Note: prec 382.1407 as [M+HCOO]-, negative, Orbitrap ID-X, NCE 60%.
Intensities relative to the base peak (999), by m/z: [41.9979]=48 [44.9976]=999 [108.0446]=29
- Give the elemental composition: C19H19N3O3
- For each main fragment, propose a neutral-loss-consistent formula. 41.9979 CNO-
- What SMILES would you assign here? n1(C)cc(C(=O)NCCc2coc(-c3ccc(C)cc3)n2)ccc1=O
